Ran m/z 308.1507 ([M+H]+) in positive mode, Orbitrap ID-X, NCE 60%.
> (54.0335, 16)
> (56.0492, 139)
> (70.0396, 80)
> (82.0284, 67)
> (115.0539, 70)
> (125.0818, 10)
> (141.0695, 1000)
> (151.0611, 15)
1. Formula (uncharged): C17H17N5O
2. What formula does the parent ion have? C17H18N5O+
3. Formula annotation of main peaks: 141.0695 C11H9+; 82.0284 C4H4NO+; 70.0396 C2H4N3+; 56.0492 C3H6N+
4. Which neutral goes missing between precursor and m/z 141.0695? C6H9N5O
5. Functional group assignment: urea; benzene ring
6. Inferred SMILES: O=C(NCc1cccc2ccccc12)N1CC(n2nccn2)C1
